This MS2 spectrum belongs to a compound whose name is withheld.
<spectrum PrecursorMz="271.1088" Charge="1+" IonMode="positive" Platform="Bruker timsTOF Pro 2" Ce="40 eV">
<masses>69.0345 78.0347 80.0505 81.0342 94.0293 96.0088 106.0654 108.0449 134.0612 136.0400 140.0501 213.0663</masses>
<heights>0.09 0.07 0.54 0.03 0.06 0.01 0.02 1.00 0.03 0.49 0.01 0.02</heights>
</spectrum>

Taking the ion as [M+H]+, the neutral mass is 271.1088 - 1.0073 = 270.1015 Da.
Considering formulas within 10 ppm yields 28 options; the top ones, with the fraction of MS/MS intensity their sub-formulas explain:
C12H15FN2O4 -0.2 ppm, 99%
C8H14N8OS +1.5 ppm, 100%
C15H14N2O3 +4.0 ppm, 100%
C9H15N6O2P +7.8 ppm, 100%
C8H11FN8O2 +9.7 ppm, 100%
Candidate C15H14N2O3 preferred (+4.0 ppm, RDBE 10); candidates such as C8H14N8OS achieve the same coverage only with more heteroatom kinds.
Key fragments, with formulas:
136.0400 C7H6NO2+, loss of C8H9NO
108.0449 C6H6NO+, loss of C9H9NO2
94.0293 C5H4NO+, loss of C10H11NO2
80.0505 C5H6N+, loss of C10H9NO3
78.0347 C5H4N+, loss of C10H11NO3
Explained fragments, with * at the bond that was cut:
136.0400 *C(=O)c1ncoc1C1CC1
108.0449 *c1ncoc1C1CC1
The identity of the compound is O=C(Nc1ccc2c(c1)COC2)c1ncoc1C1CC1, formula C15H14N2O3.
